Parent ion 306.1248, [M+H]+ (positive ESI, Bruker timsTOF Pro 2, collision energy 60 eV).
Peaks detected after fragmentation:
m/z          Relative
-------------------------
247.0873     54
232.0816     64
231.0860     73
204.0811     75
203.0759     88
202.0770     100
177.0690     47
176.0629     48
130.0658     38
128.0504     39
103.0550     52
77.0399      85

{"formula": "C18H15N3O2", "smiles": "CN1C(=O)c2[nH]nc(-c3ccccc3O)c2C1c1ccccc1", "name": "3-(2-hydroxyphenyl)-5-methyl-4-phenyl-1H,4H,5H,6H-pyrrolo[3,4-c]pyrazol-6-one"}
